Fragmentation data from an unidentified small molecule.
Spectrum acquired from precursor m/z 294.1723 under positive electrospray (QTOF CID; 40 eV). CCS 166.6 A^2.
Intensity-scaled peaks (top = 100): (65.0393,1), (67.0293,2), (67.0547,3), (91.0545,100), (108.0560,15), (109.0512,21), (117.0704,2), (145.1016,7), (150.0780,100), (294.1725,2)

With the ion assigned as [M+H]+, the free molecule has mass 294.1723 - 1.0073 = 293.1650.
15 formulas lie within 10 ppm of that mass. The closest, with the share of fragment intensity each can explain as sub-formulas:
C14H20FN5O -0.6 ppm, 100%
C16H24ClN3 -2.9 ppm, 51%
C17H19N5 +3.3 ppm, 100%
C16H23NO4 +7.9 ppm, 45%
C14H23N5S -8.2 ppm, 100%
Equal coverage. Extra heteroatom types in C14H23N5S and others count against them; C17H19N5 stands (+3.3 ppm, RDBE 11).
Taking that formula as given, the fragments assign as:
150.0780 C6H8N5+, loss of C11H12
145.1016 C11H13+, loss of C6H7N5
91.0545 C7H7+, loss of C10H13N5; benzyl/tropylium
67.0547 C5H7+, loss of C12H13N5
Structure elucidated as Cc1cc(NC2CCCC2c2ccccc2)n2ncnc2n1; its formula is C17H19N5.
